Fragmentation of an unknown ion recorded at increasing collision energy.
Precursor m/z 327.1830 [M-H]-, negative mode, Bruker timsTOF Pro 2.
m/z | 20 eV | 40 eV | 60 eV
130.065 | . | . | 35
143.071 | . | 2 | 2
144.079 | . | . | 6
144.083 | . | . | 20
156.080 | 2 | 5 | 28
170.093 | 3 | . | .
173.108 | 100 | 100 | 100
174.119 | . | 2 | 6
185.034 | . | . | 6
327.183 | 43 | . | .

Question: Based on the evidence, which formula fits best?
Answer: C18H24N4O2
Question: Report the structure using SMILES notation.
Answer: CC(=O)N1CCC(NC(=O)NCCc2c[nH]c3cc(C)ccc23)C1
